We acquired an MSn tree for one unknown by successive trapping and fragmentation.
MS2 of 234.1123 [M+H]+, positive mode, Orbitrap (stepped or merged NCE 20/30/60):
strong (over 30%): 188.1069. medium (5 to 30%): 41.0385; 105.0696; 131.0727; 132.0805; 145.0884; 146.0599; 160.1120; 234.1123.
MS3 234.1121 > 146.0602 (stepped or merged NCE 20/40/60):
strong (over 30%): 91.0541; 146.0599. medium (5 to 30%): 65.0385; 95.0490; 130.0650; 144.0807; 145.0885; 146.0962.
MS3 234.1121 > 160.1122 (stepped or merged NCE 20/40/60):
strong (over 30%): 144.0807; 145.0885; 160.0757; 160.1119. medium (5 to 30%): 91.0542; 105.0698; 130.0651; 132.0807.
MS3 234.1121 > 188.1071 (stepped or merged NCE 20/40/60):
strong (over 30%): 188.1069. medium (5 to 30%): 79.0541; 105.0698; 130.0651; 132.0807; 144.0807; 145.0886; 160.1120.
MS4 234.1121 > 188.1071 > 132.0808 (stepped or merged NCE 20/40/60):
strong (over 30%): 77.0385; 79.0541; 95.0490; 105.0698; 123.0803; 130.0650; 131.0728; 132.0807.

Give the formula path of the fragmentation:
C13H16NO3+ -(C4H8O2)-> C9H8NO+
C13H16NO3+ -(C2H2O3)-> C11H14N+
C13H16NO3+ -(CH2O2)-> C12H14NO+ -(C3H4O)-> C9H10N+
Formula: C13H15NO3
Smiles: Cc1ccc(N2CCC(C(=O)O)C2=O)cc1C
